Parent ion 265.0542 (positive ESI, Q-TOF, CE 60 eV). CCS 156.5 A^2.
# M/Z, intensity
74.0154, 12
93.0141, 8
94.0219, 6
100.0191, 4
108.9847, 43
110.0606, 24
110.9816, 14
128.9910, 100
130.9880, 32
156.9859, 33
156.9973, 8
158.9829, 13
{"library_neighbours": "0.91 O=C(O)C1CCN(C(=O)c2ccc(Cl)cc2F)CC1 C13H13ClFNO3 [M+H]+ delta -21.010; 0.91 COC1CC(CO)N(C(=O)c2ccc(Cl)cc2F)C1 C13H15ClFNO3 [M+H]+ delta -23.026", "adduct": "[M+H]+", "candidate_formulas": "C15H14Cl2 (-1.3 ppm), C13H10ClFN2O (+1.3 ppm), C11H9FN4OS (-4.5 ppm), C10H16O4S2 (-7.9 ppm), C8H13ClN4O2S (+8.1 ppm); 38 CHNOPSFCl formulas within 10 ppm", "formula": "C13H10ClFN2O", "smiles": "c1(Cl)ccc(C(=O)Nc2ccncc2C)c(F)c1"}
